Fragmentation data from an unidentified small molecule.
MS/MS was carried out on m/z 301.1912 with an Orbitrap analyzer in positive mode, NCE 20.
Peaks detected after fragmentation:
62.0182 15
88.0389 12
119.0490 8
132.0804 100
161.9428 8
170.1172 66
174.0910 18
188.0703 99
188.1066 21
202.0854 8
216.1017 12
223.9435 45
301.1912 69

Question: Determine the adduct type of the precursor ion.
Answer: [M+H]+
Question: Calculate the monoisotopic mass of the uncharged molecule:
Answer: 300.1838
Question: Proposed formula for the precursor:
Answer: C18H25N2O2+
Question: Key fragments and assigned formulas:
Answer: 216.1017 C13H14NO2+, 202.0854 C12H12NO2+, 188.0703 C11H10NO2+, 174.0910 C11H12NO+, 170.1172 C9H16NO2+, 132.0804 C9H10N+, 88.0389 C3H6NO2+
Question: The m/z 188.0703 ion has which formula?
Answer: C11H10NO2+
Question: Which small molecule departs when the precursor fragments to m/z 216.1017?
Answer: C5H11N
Question: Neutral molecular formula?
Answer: C18H24N2O2
Question: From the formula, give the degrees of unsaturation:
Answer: 8
Question: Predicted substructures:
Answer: carboxylic acid, secondary amine, benzene ring, indole
Question: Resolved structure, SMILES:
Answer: O=C(O)C(Cc1c[nH]c2ccccc12)NCC1CCCCC1
Question: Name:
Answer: N-(cyclohexylmethyl)tryptophan
